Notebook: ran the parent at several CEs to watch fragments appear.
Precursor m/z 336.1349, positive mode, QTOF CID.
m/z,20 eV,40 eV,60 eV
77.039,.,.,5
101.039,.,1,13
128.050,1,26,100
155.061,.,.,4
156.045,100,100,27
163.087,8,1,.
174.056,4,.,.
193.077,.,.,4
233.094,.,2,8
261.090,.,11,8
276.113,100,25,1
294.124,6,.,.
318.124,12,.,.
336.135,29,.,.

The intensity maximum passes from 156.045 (C10H6NO+) at low energy to 128.050 (C9H6N+) at high energy.
So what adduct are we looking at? [M+H]+
Which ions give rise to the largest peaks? 318.124 C19H16N3O2+, 276.113 C17H14N3O+, 156.045 C10H6NO+, 128.050 C9H6N+
Elemental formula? C19H17N3O3
Give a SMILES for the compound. COc1ccc(NC(C)=O)c(NC(=O)c2cccc3cccnc23)c1
